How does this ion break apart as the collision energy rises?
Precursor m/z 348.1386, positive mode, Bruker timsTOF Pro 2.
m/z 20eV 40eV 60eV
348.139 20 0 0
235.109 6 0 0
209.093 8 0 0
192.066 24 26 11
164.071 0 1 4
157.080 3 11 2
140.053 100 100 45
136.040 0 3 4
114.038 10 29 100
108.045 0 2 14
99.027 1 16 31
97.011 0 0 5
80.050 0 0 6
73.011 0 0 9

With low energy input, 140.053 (C7H10NS+) is the prominent product ion; with high energy input, 114.038 (C5H8NS+) is.
Q: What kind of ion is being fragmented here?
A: [M+H]+
Q: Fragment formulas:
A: 192.066 C10H10NO3+; 157.080 C7H13N2S+; 140.053 C7H10NS+; 114.038 C5H8NS+; 108.045 C6H6NO+
Q: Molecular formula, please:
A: C17H21N3O3S
Q: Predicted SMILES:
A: CCC(=O)Nc1ccc(O)c(C(=O)NC(C)c2sc(C)nc2C)c1
Q: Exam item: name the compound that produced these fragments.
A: N-[1-(2,4-dimethyl-1,3-thiazol-5-yl)ethyl]-2-hydroxy-5-propanamidobenzamide
